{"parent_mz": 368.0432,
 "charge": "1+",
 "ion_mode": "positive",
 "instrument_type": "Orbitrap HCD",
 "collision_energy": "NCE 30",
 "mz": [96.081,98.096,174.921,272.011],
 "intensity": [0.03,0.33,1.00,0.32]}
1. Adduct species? [M+H]+
2. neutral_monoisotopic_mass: 367.0354
3. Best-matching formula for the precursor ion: C15H19BrN3OS+
4. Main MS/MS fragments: 272.011 C11H15BrNS+; 174.921 C5H4BrS+; 98.096 C6H12N+
5. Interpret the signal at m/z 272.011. C11H15BrNS+
6. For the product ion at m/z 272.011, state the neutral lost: C4H4N2O
7. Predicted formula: C15H18BrN3OS
8. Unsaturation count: 8
9. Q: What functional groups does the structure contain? tertiary amine, piperidine, thiophene, pyrimidine, aryl bromide
10. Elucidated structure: C(Oc1ncccn1)C1CCCN(Cc2ccc(Br)s2)C1
